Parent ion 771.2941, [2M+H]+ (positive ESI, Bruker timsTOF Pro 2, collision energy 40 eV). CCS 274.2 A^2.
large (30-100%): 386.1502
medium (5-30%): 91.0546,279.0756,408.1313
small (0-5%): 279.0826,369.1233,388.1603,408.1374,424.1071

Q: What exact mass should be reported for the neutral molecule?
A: 385.1426
Q: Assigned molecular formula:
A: C23H19N3O3
Q: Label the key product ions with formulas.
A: 386.1502 C23H20N3O3+, 279.0756 C16H11N2O3+, 91.0546 C7H7+
Q: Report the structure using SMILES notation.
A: O=C(NCc1ccccc1)c1cccc(OCc2nnc(-c3ccccc3)o2)c1
Q: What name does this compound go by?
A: N-benzyl-3-[(5-phenyl-1,3,4-oxadiazol-2-yl)methoxy]benzamide
